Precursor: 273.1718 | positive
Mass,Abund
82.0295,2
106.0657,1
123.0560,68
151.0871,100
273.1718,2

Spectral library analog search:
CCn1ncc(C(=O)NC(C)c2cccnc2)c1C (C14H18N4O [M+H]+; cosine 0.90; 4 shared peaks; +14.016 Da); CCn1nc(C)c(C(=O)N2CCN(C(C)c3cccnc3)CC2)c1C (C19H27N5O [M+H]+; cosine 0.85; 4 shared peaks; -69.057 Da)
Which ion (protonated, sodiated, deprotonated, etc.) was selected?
[M+H]+
Monoisotopic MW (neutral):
272.1637
MolecularFormula:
C15H20N4O
Assign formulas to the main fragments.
151.0871 C8H11N2O+; 123.0560 C6H7N2O+
Please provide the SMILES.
CCn1nc(C)c(C(=O)NC(C)c2ccccn2)c1C
Which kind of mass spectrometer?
Bruker timsTOF Pro 2
Which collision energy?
stepped 20/40/60 eV
CCS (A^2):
167.0
